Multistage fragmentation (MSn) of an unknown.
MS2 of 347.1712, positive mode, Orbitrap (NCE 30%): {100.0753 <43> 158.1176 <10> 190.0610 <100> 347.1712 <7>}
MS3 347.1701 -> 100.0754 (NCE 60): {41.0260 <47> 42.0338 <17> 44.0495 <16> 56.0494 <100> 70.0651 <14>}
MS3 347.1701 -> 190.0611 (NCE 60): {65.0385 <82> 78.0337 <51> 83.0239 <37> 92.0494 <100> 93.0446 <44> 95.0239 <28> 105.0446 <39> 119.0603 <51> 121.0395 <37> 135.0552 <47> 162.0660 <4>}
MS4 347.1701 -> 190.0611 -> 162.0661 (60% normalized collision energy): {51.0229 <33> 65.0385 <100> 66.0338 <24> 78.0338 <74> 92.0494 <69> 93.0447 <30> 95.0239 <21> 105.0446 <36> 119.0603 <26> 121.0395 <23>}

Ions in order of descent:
C17H23N4O4+ -(C12H13N3O3)-> C5H10NO+
C17H23N4O4+ -(C8H15NO2)-> C9H8N3O2+ -(CO)-> C8H8N3O+
- By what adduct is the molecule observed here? [M+H]+
- Candidate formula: C17H22N4O4
- Structure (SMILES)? Cn1nc(-c2ccco2)cc1NC(=O)N1CCOC2(CCCOC2)C1
- Annotated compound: N-[3-(furan-2-yl)-1-methyl-1H-pyrazol-5-yl]-1,8-dioxa-4-azaspiro[5.5]undecane-4-carboxamide
